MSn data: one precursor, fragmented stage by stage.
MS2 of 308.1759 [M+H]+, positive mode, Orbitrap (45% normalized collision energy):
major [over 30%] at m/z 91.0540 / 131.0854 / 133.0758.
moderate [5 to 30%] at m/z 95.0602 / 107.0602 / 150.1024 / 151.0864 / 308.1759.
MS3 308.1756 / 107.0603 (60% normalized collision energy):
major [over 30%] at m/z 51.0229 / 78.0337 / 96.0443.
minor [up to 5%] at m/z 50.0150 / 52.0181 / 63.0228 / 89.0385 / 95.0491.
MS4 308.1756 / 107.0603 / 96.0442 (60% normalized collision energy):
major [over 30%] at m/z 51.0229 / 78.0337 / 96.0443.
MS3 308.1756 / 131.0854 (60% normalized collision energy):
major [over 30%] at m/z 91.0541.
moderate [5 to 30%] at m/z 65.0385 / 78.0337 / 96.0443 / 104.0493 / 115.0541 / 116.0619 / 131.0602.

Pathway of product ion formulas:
C19H22N3O+, minus C13H15NO gives C6H7N2+
C19H22N3O+, minus C9H11N3O gives C10H11+
{"formula": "C19H21N3O", "smiles": "O=C(NC1CN(c2ccccn2)C1)C1CCCc2ccccc21"}
